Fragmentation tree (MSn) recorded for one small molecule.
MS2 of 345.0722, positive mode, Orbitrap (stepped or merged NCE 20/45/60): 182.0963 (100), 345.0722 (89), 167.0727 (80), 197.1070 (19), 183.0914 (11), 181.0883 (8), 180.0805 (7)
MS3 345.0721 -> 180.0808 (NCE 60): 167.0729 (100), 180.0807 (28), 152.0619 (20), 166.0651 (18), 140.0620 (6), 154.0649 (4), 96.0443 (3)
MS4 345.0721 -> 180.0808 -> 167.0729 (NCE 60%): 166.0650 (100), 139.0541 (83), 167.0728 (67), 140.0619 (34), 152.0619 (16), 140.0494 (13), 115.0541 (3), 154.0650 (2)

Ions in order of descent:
C17H17N2O2S2+ -(C4H7NO2S2)-> C13H10N+ -(CH)-> C12H9N+
ADDUCT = [M+H]+
FORMULA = C17H16N2O2S2
SMILES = Cc1cccc(-c2ncccc2CNS(=O)(=O)c2cccs2)c1
NAME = N-{[2-(3-METHYLPHENYL)PYRIDIN-3-YL]METHYL}THIOPHENE-2-SULFONAMIDE
